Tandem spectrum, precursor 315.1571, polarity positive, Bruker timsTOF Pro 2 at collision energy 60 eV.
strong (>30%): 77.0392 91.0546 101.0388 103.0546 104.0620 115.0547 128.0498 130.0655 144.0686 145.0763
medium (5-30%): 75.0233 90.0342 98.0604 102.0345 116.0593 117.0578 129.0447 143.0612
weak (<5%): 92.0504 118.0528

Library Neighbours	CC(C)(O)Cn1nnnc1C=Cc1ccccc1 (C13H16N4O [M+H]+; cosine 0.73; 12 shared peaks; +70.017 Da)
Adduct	[M+H]+
Candidate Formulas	C12H19FN6O3 (-1.4 ppm), C15H18N6O2 (+2.2 ppm), C11H26N2O6S (-4.2 ppm), C14H28ClFO2S (+5.0 ppm), C9H23ClN6O4 (+9.2 ppm); 40 CHNOPSFCl formulas within 10 ppm
Formula	C15H18N6O2
Groups	amide, lactam, benzene ring
Smiles	CC(NC(=O)C1CCCC(=O)N1)c1ccc(-c2nn[nH]n2)cc1
